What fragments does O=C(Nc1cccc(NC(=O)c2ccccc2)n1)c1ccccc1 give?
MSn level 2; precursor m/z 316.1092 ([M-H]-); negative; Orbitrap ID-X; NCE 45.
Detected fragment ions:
41.9980 6 CNO-
66.0343 6
91.0295 15 C5H3N2-
92.0136 3
120.0448 16 C7H6NO-
121.0289 4
144.0447 3
145.0398 41
160.0143 3 C7H2N3O2-
170.0603 17
195.0553 100 C12H7N2O-
213.0659 5
224.0706 3
238.0612 50 C13H8N3O2-
316.1080 54 C19H14N3O2-
